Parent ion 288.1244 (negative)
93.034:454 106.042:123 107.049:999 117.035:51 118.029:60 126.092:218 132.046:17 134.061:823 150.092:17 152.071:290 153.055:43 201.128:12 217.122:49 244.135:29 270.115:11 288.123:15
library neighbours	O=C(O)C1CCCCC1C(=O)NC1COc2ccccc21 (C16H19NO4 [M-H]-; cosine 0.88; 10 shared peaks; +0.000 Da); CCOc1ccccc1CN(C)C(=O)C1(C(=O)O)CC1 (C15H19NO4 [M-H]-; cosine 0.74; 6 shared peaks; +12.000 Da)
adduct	[M-H]-
neutral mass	289.1314
candidate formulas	C16H19NO4 (+0.9 ppm), C13H20FNO5 (-3.0 ppm), C9H16F5N5 (-3.1 ppm), C6H21Cl2N9 (+6.8 ppm), C6H18ClF2N9 (-8.6 ppm); 21 CHNOPSFCl formulas within 10 ppm
formula	C16H19NO4
smiles	C1CCC(C(=O)NC2COc3ccccc32)CC1C(=O)O
instrument	Bruker timsTOF Pro 2
collision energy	40 eV
ccs	177.4
